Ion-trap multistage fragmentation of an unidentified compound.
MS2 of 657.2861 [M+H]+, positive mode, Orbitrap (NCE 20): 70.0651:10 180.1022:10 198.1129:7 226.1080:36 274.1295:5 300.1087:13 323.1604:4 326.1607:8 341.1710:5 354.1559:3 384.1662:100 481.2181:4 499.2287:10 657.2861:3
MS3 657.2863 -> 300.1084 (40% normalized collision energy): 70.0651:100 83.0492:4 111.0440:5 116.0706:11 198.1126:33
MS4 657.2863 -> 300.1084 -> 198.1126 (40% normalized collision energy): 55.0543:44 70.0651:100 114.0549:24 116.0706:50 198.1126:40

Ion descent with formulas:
C30H45N2O14+ -(C17H27NO7)-> C13H18NO7+ -(C3H2O4)-> C10H16NO3+
FORMULA: C30H44N2O14
NAME: amyloid P-IN-1
SMILES: O=C(OCOC(=O)C1CCCN1C(=O)CCCCC(=O)N1CCCC1C(=O)OCOC(=O)OC1CCOCC1)OC1CCOCC1
